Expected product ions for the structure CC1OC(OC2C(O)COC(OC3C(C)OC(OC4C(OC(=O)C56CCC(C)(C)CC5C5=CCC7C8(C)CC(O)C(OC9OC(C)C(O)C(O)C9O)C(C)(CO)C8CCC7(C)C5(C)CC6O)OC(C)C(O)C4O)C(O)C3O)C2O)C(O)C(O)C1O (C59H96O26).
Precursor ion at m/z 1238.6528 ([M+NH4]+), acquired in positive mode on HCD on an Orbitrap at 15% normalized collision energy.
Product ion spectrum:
strong (>30%): 293.123 [C12H21O8+] 487.342
medium (5-30%): 111.044 [C6H7O2+] 239.091 [C12H15O5+] 257.102 [C12H17O6+] 279.108 [C11H19O8+] 469.333 651.410 [C36H59O10+]
